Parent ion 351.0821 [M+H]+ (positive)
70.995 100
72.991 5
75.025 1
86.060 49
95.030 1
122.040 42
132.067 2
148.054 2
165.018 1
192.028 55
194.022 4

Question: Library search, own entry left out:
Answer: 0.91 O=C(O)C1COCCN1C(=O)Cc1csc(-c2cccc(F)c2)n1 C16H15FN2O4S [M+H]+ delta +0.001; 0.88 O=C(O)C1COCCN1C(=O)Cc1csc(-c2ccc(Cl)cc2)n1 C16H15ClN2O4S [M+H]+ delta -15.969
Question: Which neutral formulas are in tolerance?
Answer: C16H18N2O3S2 (-3.0 ppm), C16H15FN2O4S (+3.3 ppm), C13H15N6O2PS (+9.5 ppm); 129 CHNOPSFCl formulas within 10 ppm
Question: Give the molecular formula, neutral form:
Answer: C16H15FN2O4S
Question: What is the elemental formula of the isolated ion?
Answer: C16H16FN2O4S+
Question: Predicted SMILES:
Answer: O=C(O)C1CN(C(=O)Cc2csc(-c3cccc(F)c3)n2)CCO1
Question: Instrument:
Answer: Bruker timsTOF Pro 2
Question: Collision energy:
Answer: 60 eV
Question: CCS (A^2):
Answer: 178.3
